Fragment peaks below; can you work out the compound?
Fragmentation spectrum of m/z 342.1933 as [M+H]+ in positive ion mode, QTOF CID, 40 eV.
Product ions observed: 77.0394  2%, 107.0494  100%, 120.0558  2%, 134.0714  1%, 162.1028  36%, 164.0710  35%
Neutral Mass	341.1852
Formula	C18H23N5O2
Rdbe	10
Groups	amide; secondary amine; benzene ring; pyrrolidine
Smiles	n1ncccc1N1CCCC1CNCc1ccc(OCC(N)=O)cc1
